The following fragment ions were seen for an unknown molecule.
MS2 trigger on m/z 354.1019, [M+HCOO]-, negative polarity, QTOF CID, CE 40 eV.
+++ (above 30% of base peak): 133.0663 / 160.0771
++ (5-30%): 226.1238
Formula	C15H19NO4S
Smiles	O=S1(=O)CCC(O)(CNCc2cc3ccccc3o2)CC1
Name	4-({[(1-benzofuran-2-yl)methyl]amino}methyl)-4-hydroxy-1lambda6-thiane-1,1-dione
